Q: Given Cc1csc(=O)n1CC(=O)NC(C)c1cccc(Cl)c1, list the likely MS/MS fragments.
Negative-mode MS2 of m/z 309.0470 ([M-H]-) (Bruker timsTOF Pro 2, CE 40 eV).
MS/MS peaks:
128.0179:152 127.0081:33 126.0027:58 114.0032:999 94.0291:697 73.0113:56
